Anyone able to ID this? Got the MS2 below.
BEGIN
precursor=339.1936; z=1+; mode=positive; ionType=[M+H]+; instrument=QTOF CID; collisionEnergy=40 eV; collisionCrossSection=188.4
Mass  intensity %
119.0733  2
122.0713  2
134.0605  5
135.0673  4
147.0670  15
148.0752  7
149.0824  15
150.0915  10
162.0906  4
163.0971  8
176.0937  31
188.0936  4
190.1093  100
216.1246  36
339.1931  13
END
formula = C18H22N6O
groups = methoxy, aniline nitrogen, benzene ring, piperazine, pyrazole, pyrimidine
smiles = n1cc2c(N3CCN(c4cccc(OC)c4)CC3)nc(C)nc2n1C
name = 1-{1,6-dimethyl-1H-pyrazolo[3,4-d]pyrimidin-4-yl}-4-(3-methoxyphenyl)piperazine
